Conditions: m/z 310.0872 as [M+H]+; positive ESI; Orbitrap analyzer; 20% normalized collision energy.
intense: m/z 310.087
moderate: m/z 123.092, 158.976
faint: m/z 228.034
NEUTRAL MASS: 309.0800
PRECURSOR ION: C15H18Cl2N3+
FORMULA: C15H17Cl2N3
GROUPS: tertiary amine, benzene ring, imidazole, aryl chloride
SMILES: Cc1nccn1CC1CN(Cc2ccc(Cl)cc2Cl)C1
